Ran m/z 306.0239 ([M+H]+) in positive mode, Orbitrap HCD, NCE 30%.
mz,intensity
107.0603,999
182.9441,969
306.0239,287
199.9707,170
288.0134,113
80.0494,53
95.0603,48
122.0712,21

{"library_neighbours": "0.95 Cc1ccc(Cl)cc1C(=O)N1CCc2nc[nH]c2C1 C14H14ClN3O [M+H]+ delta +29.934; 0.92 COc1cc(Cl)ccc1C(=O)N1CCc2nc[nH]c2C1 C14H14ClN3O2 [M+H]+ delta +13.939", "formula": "C13H12BrN3O", "smiles": "O=C(c1ccc(Br)cc1)N1CCc2nc[nH]c2C1"}
